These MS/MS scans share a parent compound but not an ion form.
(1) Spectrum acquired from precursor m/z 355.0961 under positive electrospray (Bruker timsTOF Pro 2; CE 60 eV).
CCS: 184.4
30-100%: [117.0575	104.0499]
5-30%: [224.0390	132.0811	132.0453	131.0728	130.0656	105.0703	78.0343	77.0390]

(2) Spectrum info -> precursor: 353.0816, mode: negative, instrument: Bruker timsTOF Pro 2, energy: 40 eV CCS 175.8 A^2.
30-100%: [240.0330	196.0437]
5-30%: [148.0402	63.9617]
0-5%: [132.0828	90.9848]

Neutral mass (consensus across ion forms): 354.0888 from 355.0961 as [M+H]+; 354.0889 from 353.0816 as [M-H]-
FORMULA: C15H18N2O6S
FRAGMENTS: from the [M-H]- precursor, 240.0330 C10H10NO4S-; 196.0437 C9H10NO2S-; 148.0402 C8H6NO2-; 90.9848 C2H3O2S-; 63.9617 O2S-
SMILES: O=C(O)C1COCCN1C(=O)c1cccc(N2CCCS2(=O)=O)c1
